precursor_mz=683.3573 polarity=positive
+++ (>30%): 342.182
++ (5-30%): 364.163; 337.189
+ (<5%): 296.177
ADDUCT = [2M+H]+
FORMULA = C19H23N3O3
GROUPS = carboxylic acid; amide; benzene ring; piperidine; pyrazole
SMILES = c1c(C(=O)N2CCC(C)(C(=O)O)CC2)n[nH]c1-c1ccc(C)cc1C
INSTRUMENT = Bruker timsTOF Pro 2
COLLISION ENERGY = 20 eV
CCS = 266.4
